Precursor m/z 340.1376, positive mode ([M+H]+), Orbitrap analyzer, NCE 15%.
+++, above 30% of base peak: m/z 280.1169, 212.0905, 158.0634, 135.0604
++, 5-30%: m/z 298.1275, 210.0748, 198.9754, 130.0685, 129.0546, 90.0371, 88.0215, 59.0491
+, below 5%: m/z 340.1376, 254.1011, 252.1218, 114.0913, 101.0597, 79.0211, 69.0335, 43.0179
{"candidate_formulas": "C14H27Cl2N3S (+0.1 ppm), C17H22FNO3S (-0.4 ppm), C16H21NO7 (-4.4 ppm); 24 CHNOPSFCl formulas within 5 ppm", "formula": "C17H22FNO3S", "smiles": "CC(=O)OC(C)(C)C(=O)N1CCSC(c2ccccc2F)CC1"}
